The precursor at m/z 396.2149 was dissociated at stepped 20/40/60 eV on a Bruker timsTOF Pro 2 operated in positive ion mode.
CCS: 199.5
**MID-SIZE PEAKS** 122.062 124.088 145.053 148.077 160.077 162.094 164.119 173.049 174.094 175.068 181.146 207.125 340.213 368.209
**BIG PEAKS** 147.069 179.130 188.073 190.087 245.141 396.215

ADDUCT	[M+H]+
NEUTRAL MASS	395.2070
CANDIDATE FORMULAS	C22H28F3NO2 (+1.0 ppm), C20H25N7O2 (+1.6 ppm), C24H29NO4 (-5.1 ppm); 59 CHNOPSFCl formulas within 10 ppm
FORMULA	C20H25N7O2
PRECURSOR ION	C20H26N7O2+
SMILES	CCc1nc(C2CCN(C(=O)c3nnn(-c4ccc(OC)cc4)c3C)CC2)n[nH]1
NAME	4-(5-ethyl-1H-1,2,4-triazol-3-yl)-1-[1-(4-methoxyphenyl)-5-methyl-1H-1,2,3-triazole-4-carbonyl]piperidine
